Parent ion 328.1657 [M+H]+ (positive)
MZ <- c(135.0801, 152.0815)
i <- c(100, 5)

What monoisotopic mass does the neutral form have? 327.1583. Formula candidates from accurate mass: C18H21N3O3 (+0.4 ppm), C14H25F3NO2P (+2.8 ppm), C13H22ClN7O (+3.0 ppm), C15H22FN3O4 (-3.1 ppm); 18 CHNOPSFCl formulas within 5 ppm. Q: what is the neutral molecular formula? C18H21N3O3. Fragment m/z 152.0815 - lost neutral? C11H12O2. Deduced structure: CCCc1nc(-c2noc(CC(C)c3ccccc3OC)n2)co1. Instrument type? Orbitrap ID-X. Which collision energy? NCE 30%.
